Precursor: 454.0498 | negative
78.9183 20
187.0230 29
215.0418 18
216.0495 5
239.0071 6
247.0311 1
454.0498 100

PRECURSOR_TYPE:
[M-H]-
Empirical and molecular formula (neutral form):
C18H17BrF3N5O
Formula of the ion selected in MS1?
C18H16BrF3N5O-
Give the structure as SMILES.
FC(F)(F)c1nnc2ccc(NCC3(c4cccc(Br)c4)CCOCC3)nn12
Instrument:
Orbitrap ID-X
Which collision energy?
20% (normalized)
